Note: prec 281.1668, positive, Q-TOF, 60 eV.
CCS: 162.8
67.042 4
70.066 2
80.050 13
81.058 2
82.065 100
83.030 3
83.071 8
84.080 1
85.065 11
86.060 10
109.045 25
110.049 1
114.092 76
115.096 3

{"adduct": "[M+H]+", "formula": "C15H21FN2O2", "precursor_ion": "C15H22FN2O2+", "diagnostic_ions": "109.045 = fluorobenzyl, 70.066 = pyrrolinium (proline/pyrrolidine immonium)", "smiles": "O(C)CC1(C(=O)N(C)Cc2ccccc2F)CCCN1"}
